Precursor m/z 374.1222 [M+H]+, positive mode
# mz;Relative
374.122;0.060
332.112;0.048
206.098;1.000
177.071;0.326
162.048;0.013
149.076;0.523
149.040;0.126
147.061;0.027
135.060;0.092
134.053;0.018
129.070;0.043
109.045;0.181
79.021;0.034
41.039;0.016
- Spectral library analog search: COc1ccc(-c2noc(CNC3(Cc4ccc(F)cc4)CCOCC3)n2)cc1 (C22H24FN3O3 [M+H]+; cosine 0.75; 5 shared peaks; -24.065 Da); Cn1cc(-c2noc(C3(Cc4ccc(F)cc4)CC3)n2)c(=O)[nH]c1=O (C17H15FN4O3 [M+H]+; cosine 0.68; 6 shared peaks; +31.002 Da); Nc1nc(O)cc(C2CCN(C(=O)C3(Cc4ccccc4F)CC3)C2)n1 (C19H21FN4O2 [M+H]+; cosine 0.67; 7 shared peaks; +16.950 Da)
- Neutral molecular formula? C20H20FNO3S
- Which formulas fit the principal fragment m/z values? 332.112 C18H19FNO2S+; 206.098 C12H13FNO+; 177.071 C11H10FO+; 149.076 C10H10F+; 149.040 C9H6FO+; 135.060 C9H8F+; 129.070 C10H9+; 109.045 C7H6F+
- Which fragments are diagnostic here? 109.045 = fluorobenzyl
- Compute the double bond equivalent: 11
- Functional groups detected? ester; ketone; tertiary amine; benzene ring; thiophene; aryl fluoride
- Please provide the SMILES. CC(=O)Oc1cc2c(s1)CCN(C(C(=O)C1CC1)c1ccccc1F)C2
- Name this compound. Prasugrel
- MS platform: Orbitrap ID-X
- Which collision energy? NCE 20/30/60 merged
